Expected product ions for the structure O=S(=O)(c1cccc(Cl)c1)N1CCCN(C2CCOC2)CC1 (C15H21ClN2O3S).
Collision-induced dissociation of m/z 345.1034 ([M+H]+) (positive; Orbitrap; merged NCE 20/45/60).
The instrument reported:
dominant (above 30% of base peak): 345.1030 [C15H22ClN2O3S+]. intermediate (5-30%): 70.0649 [C4H8N+] / 71.0489 [C4H7O+] / 113.0833 [C6H11NO+] / 113.1071 [C6H13N2+] / 275.0620 [C11H16ClN2O2S+] / 317.0722 [C13H18ClN2O3S+]. minor (below 5%): 58.0649 [C3H8N+] / 84.0805 [C5H10N+] / 99.0914 [C5H11N2+] / 111.0915 [C6H11N2+] / 142.1101 [C7H14N2O+].
